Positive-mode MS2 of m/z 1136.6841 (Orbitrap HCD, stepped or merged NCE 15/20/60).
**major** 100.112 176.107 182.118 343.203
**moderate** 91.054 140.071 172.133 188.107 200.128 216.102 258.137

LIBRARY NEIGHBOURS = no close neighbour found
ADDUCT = [M+NH4]+
FORMULA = C60H90N6O14
FRAGMENTS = 176.107 C11H14NO+, 91.054 C7H7+
SMILES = CC(C)CC1C(=O)OC(Cc2ccc(N3CCOCC3)cc2)C(=O)N(C)C(CC(C)C)C(=O)OC(C)C(=O)N(C)C(CC(C)C)C(=O)OC(Cc2ccc(N3CCOCC3)cc2)C(=O)N(C)C(CC(C)C)C(=O)OC(C)C(=O)N1C
NAME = Emodepside
